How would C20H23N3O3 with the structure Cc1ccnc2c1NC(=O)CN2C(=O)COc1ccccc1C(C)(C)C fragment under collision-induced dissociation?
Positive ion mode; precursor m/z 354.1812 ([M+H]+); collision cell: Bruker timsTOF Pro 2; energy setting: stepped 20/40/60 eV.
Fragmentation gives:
[91.054 0.05] C7H7+; [92.050 0.05] C6H6N+; [107.061 0.03] C6H7N2+; [121.065 0.03]; [121.076 0.11] C7H9N2+; [134.071 0.11] C7H8N3+; [136.087 0.02] C7H10N3+; [147.079 0.02] C10H11O+; [148.087 0.29] C8H10N3+; [162.066 0.28] C8H8N3O+; [164.081 0.05] C8H10N3O+; [176.082 0.25] C9H10N3O+; [204.077 1.00] C10H10N3O2+; [354.181 0.15] C20H24N3O3+
Ion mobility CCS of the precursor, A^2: 188.2
